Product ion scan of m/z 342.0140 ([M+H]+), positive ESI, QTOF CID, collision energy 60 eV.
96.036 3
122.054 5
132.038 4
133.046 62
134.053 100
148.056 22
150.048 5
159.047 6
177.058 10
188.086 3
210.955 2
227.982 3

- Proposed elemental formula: C14H13BrFNO3
- Formula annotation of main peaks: 148.056 C9H7FN+; 134.053 C9H7F+; 133.046 C9H6F+
- What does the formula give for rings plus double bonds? 8
- Anyone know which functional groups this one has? carboxylic acid, amide, benzene ring, aryl fluoride, aryl bromide
- Deduced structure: O=C(O)C1CC1C(=O)N1CCc2c(Br)cc(F)cc2C1
